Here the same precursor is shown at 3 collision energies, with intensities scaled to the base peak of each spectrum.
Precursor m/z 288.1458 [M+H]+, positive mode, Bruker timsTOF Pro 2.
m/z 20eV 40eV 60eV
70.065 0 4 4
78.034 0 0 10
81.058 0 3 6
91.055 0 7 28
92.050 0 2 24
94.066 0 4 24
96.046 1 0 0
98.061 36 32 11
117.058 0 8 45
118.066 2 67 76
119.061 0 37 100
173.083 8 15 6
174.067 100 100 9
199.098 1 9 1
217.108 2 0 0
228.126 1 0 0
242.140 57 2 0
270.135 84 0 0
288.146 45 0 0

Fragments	270.135 C14H16N5O+, 242.140 C13H16N5+, 174.067 C9H8N3O+, 173.083 C9H9N4+, 98.061 C5H8NO+, 78.034 C5H4N+
Formula	C14H17N5O2
Smiles	CN1CCC(NC(=O)c2cc(-c3ccn(C)c3)[nH]n2)C1=O
